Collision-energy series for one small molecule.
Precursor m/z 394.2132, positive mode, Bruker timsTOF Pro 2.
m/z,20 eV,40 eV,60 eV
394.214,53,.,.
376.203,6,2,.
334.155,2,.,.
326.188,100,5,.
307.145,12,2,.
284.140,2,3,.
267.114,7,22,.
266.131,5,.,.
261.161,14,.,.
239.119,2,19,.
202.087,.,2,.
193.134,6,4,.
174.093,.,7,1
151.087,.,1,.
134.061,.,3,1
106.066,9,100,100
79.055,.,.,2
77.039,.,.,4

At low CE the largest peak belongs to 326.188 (C19H24N3O2+); by high CE, 106.066 (C7H8N+) is largest.
1. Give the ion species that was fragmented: [M+H]+
2. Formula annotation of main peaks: 326.188 C19H24N3O2+; 307.145 C19H19N2O2+; 267.114 C16H15N2O2+; 239.119 C15H15N2O+; 106.066 C7H8N+
3. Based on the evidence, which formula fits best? C23H27N3O3
4. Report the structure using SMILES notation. CC(C)NC(=O)Cc1ccc(NC(=O)Cc2ccc(NC(=O)C3CC3)cc2)cc1
